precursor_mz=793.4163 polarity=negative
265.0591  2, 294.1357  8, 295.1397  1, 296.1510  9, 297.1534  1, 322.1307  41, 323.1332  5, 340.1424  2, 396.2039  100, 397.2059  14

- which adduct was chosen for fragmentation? [2M-H]-
- neutral_monoisotopic_mass: 397.2114
- Elemental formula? C21H27N5O3
- Which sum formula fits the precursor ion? C42H53N10O6-
- Identify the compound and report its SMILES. CC(C)CC(Nc1nc2c(cnn2-c2ccccc2)c(=O)[nH]1)C(=O)OC(C)(C)C
- Name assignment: tert-butyl (2R)-4-methyl-2-({4-oxo-1-phenyl-1H,4H,5H-pyrazolo[3,4-d]pyrimidin-6-yl}amino)pentanoate
- Which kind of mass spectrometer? Bruker timsTOF Pro 2
- Which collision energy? stepped 20/40/60 eV
- Collision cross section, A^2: 286.4
